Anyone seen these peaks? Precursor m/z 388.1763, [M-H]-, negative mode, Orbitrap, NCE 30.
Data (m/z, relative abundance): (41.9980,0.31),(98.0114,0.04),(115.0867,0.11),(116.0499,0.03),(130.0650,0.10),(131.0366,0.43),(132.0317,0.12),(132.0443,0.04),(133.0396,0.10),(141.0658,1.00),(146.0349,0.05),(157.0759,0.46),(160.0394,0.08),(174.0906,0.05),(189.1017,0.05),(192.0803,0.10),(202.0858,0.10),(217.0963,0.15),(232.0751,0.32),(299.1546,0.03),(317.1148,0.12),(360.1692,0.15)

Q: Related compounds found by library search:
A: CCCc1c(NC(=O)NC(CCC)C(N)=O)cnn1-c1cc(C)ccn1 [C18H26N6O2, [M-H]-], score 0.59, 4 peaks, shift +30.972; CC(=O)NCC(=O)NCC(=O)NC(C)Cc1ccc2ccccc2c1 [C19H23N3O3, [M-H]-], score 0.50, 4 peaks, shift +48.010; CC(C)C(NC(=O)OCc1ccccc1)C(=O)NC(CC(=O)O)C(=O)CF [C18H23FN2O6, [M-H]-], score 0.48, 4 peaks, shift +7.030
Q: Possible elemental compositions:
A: C17H23F4N5O (-0.8 ppm), C13H31N3O8S (+1.0 ppm), C16H28ClN5O4 (+1.5 ppm), C22H23N5O2 (-4.1 ppm); 37 CHNOPSFCl formulas within 5 ppm
Q: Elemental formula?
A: C22H23N5O2
Q: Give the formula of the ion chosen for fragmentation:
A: C22H22N5O2-
Q: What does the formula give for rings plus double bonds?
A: 14
Q: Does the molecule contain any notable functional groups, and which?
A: amide; benzene ring; indole
Q: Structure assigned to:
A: EiM07-17983
Q: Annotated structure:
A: CC(C)C(C(=O)NCCc1c[nH]c2ccccc12)n1nnc2ccccc2c1=O
